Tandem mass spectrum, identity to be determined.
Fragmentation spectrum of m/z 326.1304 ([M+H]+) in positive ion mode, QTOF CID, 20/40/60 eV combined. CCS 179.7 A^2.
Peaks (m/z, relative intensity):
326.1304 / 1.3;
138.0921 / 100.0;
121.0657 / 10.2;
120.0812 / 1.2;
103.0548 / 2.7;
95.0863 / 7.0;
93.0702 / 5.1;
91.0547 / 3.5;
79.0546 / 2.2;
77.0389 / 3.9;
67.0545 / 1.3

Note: [M+H]+ assumed; M = 326.1304 - 1.0073 = 325.1231 Da.
Taking C15H17F2N3O3 from the 45 candidates at 10 ppm (-2.1 ppm error, RDBE 8).
Key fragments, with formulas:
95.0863 C7H11+, loss of C8H7F2N3O3
93.0702 C7H9+, loss of C8H9F2N3O3
91.0547 C7H7+, loss of C8H11F2N3O3
77.0389 C6H5+, loss of C9H13F2N3O3
What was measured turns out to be C1(=O)CC2(NC(=O)c3ccc(OC(F)F)nc3)CCCCC2N1, i.e. C15H17F2N3O3.
